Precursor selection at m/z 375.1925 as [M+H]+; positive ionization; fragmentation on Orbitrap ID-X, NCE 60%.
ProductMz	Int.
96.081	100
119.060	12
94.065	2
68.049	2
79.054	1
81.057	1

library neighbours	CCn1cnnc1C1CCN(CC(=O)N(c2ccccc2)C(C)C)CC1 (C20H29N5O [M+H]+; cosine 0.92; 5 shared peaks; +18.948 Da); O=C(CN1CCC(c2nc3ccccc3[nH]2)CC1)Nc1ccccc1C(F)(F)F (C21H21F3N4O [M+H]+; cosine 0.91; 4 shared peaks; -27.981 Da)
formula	C21H22N6O
precursor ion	C21H23N6O+
fragments	119.060 C7H7N2+; 96.081 C6H10N+
class	N-phenylureas
groups	tertiary amine, nitrile, urea, benzene ring, piperidine, imidazole
name	Glasdegib
smiles	CN1CCC(NC(=O)Nc2ccc(C#N)cc2)CC1c1nc2ccccc2[nH]1
